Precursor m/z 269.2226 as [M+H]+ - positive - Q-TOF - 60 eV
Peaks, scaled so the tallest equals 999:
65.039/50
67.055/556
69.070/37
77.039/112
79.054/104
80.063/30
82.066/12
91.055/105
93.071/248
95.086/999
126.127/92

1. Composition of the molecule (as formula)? C15H28N2O2
2. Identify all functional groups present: alcohol; urea
3. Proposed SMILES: C1CCC(O)C(CN(C)C(=O)NC(C)C2CCC2)C1
4. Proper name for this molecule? 3-(1-cyclobutylethyl)-1-[(2-hydroxycyclohexyl)methyl]-1-methylurea
